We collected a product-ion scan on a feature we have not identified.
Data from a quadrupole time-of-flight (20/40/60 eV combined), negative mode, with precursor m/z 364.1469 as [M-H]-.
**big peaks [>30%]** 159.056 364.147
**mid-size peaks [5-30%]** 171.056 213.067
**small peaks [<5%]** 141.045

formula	C21H20FN3O2
smiles	O=C(CCCc1nc2ccccc2c(=O)[nH]1)N1CCc2cc(F)ccc2C1
name	2-[4-(6-fluoro-1,2,3,4-tetrahydroisoquinolin-2-yl)-4-oxobutyl]-3,4-dihydroquinazolin-4-one
